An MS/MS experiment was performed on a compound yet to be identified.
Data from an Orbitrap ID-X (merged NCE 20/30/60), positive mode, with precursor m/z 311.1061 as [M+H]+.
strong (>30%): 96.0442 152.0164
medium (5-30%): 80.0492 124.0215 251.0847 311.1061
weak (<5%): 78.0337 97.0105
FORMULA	C14H18N2O4S
SMILES	COC(=O)C1CC(OC)CN1C(=O)c1cccnc1SC
